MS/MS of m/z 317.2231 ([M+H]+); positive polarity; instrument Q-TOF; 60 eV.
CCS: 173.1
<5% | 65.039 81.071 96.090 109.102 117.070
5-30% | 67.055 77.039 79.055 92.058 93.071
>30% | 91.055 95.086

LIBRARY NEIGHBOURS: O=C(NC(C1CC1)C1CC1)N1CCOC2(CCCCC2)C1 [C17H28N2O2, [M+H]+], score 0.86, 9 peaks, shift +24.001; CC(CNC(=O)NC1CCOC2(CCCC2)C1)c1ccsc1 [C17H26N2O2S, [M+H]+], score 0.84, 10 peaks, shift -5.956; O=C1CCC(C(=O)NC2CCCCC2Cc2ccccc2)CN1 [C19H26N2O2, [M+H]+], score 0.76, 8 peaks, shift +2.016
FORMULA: C19H28N2O2
FRAGMENTS: 95.086 C7H11+; 93.071 C7H9+; 91.055 C7H7+
RDBE: 7
SMILES: O=C(NCCCc1ccccc1)NC1CCCC12CCOCC2
